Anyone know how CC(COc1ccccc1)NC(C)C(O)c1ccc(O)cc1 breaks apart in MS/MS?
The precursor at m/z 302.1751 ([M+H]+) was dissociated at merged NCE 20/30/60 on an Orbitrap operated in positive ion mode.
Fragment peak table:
79.0540 10 C6H7+
95.0490 13 C6H7O+
105.0698 24 C8H9+
107.0491 46 C7H7O+
133.0648 12 C9H9O+
135.0805 21 C9H11O+
150.0915 27 C9H12NO+
284.1649 100 C18H22NO2+
